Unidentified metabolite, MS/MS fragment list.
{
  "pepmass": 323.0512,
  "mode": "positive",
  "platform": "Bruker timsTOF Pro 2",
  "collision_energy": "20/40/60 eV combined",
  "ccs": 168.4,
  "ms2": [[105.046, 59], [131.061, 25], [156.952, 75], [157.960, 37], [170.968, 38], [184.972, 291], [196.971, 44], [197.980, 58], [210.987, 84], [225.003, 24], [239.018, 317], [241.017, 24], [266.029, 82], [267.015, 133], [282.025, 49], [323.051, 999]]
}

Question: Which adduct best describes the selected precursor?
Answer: [M+H]+
Question: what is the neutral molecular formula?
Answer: C13H15BrN4O
Question: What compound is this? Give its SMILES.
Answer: Cc1noc(C2CCN(c3cc(Br)ccn3)CC2)n1
